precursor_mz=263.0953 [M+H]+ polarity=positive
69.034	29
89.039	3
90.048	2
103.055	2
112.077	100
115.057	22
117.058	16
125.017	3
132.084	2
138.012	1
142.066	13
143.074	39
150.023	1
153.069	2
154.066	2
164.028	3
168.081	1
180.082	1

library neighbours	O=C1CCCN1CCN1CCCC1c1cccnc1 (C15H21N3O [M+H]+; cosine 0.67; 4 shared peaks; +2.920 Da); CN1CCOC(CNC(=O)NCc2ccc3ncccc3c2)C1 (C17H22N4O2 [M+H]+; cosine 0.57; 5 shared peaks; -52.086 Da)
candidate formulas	C14H15ClN2O (+2.8 ppm), C6H13F3N4O4 (-3.3 ppm), C10H19N2O2PS (-9.4 ppm); 25 CHNOPSFCl formulas within 10 ppm
formula	C14H15ClN2O
smiles	O=C(NCCn1ccc2cc(Cl)ccc21)C1CC1
instrument	Bruker timsTOF Pro 2
collision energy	60 eV
ccs	156.5
